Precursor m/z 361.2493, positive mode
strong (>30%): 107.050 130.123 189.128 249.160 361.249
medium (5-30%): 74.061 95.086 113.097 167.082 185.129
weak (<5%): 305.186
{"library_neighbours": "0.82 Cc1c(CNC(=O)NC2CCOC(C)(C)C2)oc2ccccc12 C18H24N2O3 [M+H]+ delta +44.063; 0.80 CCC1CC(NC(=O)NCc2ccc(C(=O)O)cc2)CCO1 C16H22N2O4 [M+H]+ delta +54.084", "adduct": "[M+H]+", "formula": "C21H32N2O3", "diagnostic_ions": "107.050 = hydroxybenzyl", "smiles": "CC1(C)CC(NC(=O)NCc2ccc(OC3CCCCC3)cc2)CCO1", "name": "1-{[4-(cyclohexyloxy)phenyl]methyl}-3-(2,2-dimethyloxan-4-yl)urea", "instrument": "Bruker timsTOF Pro 2", "collision_energy": "20 eV", "ccs": "196.2"}
